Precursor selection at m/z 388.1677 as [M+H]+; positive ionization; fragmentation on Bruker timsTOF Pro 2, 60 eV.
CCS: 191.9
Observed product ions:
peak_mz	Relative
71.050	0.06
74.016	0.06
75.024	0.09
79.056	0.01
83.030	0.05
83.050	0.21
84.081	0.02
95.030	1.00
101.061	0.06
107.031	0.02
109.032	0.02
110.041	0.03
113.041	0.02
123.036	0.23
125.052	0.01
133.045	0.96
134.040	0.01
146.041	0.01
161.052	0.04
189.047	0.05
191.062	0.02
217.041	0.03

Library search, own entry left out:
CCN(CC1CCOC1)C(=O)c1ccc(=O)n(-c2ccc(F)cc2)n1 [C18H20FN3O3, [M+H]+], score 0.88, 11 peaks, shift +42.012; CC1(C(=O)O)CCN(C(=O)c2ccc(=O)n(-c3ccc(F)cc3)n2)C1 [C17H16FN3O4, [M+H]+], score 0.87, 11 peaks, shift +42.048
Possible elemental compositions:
C20H22FN3O4 (+2.6 ppm), C12H21N9O6 (-2.7 ppm), C10H20F3N9O4 (+3.6 ppm), C8H22F5N9OS (+4.1 ppm), C17H24ClF2N5O (-8.6 ppm); 99 CHNOPSFCl formulas within 10 ppm
Identify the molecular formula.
C20H22FN3O4
Main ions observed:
95.030 C6H4F+, 83.050 C5H7O+, 71.050 C4H7O+
Loss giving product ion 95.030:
C14H19N3O4
Please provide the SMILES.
CCC1CN(C(=O)c2ccc(=O)n(-c3ccc(F)cc3)n2)CC2(CCOC2)O1
Title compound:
6-{7-ethyl-2,6-dioxa-9-azaspiro[4.5]decane-9-carbonyl}-2-(4-fluorophenyl)-2,3-dihydropyridazin-3-one
